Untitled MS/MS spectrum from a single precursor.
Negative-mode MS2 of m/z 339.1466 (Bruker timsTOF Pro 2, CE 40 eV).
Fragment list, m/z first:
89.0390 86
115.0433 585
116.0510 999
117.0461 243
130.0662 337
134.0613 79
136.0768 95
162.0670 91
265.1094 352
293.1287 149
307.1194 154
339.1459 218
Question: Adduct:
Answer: [M-H]-
Question: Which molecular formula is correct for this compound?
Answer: C18H20N4O3
Question: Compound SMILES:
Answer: COC(=O)C1CC12CCN(C(=O)c1nn[nH]c1-c1ccccc1)CC2
Question: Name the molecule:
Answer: methyl 6-(5-phenyl-1H-1,2,3-triazole-4-carbonyl)-6-azaspiro[2.5]octane-1-carboxylate
